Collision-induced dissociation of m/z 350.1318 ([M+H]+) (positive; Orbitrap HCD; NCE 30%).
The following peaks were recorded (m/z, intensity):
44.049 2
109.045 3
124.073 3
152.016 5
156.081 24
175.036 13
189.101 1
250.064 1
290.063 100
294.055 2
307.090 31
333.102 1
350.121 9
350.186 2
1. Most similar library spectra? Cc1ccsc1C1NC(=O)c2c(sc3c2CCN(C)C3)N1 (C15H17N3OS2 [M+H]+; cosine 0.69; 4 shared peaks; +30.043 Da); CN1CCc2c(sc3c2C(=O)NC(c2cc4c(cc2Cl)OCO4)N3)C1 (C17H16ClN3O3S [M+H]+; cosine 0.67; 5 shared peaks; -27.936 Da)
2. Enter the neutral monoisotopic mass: 349.1249
3. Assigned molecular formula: C20H19N3OS
4. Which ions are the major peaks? 307.090 C18H15N2OS+, 290.063 C18H12NOS+, 156.081 C11H10N+, 152.016 C7H6NOS+
5. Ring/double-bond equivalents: 13
6. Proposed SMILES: O=C1NC(c2ccc3ccccc3c2)Nc2sc3c(c21)CCN(C)C3
